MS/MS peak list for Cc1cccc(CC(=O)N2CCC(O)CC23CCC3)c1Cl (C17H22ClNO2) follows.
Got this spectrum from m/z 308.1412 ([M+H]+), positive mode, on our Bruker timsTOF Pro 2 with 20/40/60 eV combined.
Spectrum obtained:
308.142 | 78 [C17H23ClNO2+] / 290.131 | 15 [C17H21ClNO+] / 184.053 | 23 [C9H11ClNO+] / 142.123 | 13 [C8H16NO+] / 139.031 | 100 [C8H8Cl+] / 124.113 | 37 [C8H14N+] / 107.086 | 18 [C8H11+] / 103.055 | 18 [C8H7+] / 91.054 | 11 [C7H7+] / 79.055 | 30 [C6H7+] / 77.039 | 20 [C6H5+]
CCS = 169.0
